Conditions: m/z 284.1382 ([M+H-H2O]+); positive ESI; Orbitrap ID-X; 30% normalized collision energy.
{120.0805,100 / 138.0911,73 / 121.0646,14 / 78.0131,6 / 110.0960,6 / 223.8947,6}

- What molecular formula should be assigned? C16H19N3O3
- What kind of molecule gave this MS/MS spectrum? Organoheterocyclic compounds / Diazanaphthalenes
- Biosynthetic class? Alkaloids > Anthranilic acid alkaloids
- Contained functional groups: ketone; alcohol; secondary amine; benzene ring; piperidine; pyrimidine
- Common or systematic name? Febrifugine
- Connectivity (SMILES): O=C(CC1NCCCC1O)Cn1cnc2ccccc2c1=O
- Literature-reported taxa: Hydrangea febrifuga, Hydrangea macrophylla
